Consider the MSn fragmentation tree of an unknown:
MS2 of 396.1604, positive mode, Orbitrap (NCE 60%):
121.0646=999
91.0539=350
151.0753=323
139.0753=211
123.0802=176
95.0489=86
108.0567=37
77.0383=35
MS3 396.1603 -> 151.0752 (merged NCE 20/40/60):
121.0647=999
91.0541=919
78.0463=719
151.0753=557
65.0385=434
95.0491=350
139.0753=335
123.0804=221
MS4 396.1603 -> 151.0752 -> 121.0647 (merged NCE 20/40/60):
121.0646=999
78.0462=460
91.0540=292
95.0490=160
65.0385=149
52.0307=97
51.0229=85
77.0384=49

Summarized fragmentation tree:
C23H23FNO4+ -(C14H12FNO2)-> C9H11O2+ -(CH2O)-> C8H9O+
{"adduct": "[M+H]+", "formula": "C23H22FNO4", "smiles": "COc1ccc(OC)c(CN(C(C)=O)c2cc(F)ccc2Oc2ccccc2)c1"}
